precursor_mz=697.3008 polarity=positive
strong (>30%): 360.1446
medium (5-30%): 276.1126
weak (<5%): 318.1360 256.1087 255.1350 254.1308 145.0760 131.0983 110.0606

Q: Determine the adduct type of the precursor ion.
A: [2M+Na]+
Q: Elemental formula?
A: C15H20FN5O3
Q: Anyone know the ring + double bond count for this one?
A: 8
Q: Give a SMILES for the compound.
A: Cc1nc(CN2CC(F)CC2CNC(=O)NCc2ccco2)no1
Q: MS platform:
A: Bruker timsTOF Pro 2
Q: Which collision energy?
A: 40 eV
Q: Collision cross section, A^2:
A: 244.5
